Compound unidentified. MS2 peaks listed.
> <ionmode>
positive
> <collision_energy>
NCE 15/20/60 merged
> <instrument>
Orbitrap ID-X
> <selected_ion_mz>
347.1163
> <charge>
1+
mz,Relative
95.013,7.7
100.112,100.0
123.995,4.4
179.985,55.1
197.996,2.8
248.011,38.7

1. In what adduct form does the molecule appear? [M+H]+
2. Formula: C18H19ClN2O3
3. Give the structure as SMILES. CC1CCN(C(=O)c2cc(Cl)ccc2NC(=O)c2ccco2)CC1
